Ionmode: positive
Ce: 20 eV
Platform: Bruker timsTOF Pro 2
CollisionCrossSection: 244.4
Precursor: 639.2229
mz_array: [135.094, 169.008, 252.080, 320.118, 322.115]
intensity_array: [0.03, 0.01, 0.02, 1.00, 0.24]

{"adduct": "[2M+H]+", "neutral_mass": "319.1088", "formula": "C16H18ClN3O2", "smiles": "COc1cc(C(=O)N2CCCCC2c2cn[nH]c2)ccc1Cl"}
